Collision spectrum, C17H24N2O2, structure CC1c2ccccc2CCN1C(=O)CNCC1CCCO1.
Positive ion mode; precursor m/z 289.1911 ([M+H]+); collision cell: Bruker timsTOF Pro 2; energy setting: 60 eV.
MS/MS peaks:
dominant, >30%: 70.066 [C4H8N+]	91.055 [C7H7+]	131.086 [C10H11+] | intermediate, 5-30%: 67.055 [C5H7+]	68.051 [C4H6N+]	80.050 [C5H6N+]	81.058 [C5H7N+]	83.050 [C5H7O+]	85.065 [C5H9O+]	86.061 [C4H8NO+]	94.066 [C6H8N+]	96.081 [C6H10N+]	105.071 [C8H9+]	114.092 [C6H12NO+]	115.055 [C9H7+]	116.062 [C9H8+]	119.073 [C8H9N+]	119.087 [C9H11+]	129.070 [C10H9+]	148.112 [C10H14N+]
Collision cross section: 176.5
